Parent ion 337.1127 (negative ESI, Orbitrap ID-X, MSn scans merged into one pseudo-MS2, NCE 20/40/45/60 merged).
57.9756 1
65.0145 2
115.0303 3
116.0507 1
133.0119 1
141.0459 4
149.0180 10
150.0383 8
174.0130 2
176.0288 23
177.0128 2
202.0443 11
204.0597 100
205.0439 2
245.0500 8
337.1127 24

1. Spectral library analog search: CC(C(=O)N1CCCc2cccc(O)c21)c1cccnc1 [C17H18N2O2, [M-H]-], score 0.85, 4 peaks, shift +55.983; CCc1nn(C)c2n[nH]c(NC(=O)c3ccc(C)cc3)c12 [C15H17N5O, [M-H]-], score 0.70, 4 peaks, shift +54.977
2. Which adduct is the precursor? [M-H]-
3. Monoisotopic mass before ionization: 338.1201
4. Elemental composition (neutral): C18H18N4OS
5. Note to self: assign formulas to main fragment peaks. 204.0597 C10H10N3S-, 202.0443 C10H8N3S-, 176.0288 C8H6N3S-
6. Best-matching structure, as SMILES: Cc1ccccc1C(=O)NNc1ncnc2sc3c(c12)CCCC3
